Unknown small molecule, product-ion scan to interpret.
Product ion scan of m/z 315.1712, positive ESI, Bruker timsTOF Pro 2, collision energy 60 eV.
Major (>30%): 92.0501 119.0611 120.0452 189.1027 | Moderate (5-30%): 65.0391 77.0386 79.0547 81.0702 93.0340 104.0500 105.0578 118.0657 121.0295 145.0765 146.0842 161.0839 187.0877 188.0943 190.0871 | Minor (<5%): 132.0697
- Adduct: [M+H]+
- Exact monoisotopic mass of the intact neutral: 314.1630
- Assign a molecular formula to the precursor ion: C18H23N2O3+
- Top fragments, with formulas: 189.1027 C11H13N2O+; 161.0839 C10H11NO+; 146.0842 C9H10N2+; 145.0765 C9H9N2+; 120.0452 C7H6NO+; 92.0501 C6H6N+; 81.0702 C6H9+; 79.0547 C6H7+
- Assignment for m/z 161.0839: C10H11NO+
- Going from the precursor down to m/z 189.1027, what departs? C7H10O2
- Composition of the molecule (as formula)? C18H22N2O3
- RDBE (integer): 9
- Substructures: amide, alcohol, benzene ring
- Candidate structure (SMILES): Cc1nc(-c2ccc(NC(=O)C3CCC(O)CC3)cc2)oc1C
